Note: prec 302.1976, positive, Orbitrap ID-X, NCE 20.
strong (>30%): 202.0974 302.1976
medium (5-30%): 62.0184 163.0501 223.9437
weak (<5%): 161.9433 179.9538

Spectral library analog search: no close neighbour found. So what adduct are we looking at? [M+H]+. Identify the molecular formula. C16H23N5O. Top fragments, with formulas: 202.0974 C11H12N3O+. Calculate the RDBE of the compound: 8. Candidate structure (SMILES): CC(CNC(=O)c1ccc2cc[nH]c2n1)N1CCN(C)CC1.
